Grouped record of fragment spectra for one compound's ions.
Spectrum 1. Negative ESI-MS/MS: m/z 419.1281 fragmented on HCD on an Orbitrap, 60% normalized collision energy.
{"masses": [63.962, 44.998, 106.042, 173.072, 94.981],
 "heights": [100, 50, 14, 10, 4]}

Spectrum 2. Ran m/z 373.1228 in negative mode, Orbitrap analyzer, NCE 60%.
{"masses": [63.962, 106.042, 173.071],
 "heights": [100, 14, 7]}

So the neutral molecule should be 374.1299 from 419.1281 as [M+HCOO]-; 374.1301 from 373.1228 as [M-H]-.
Formula	C19H22N2O4S
Fragments	from the [M+HCOO]- precursor, 173.072 C10H9N2O-, 106.042 C7H6O-, 63.962 O2S-
Smiles	CCOc1ccc(CC(=O)Nc2ccc(N3CCCS3(=O)=O)cc2)cc1
